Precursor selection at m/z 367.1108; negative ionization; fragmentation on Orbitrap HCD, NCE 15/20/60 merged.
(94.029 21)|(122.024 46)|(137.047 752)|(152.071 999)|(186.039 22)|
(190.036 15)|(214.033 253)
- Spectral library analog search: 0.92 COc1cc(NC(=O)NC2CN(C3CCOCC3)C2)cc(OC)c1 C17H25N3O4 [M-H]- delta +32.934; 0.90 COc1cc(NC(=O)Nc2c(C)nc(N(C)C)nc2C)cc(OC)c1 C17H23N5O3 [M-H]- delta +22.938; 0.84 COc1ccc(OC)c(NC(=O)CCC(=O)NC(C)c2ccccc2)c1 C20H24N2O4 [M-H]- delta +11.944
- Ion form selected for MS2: [M-H]-
- What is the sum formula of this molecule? C20H20N2O3S
- Fragment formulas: 214.033 C12H8NOS-; 152.071 C8H10NO2-; 137.047 C7H7NO2-
- Structure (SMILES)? COc1cc(NC(=O)NCc2ccccc2-c2ccsc2)cc(OC)c1
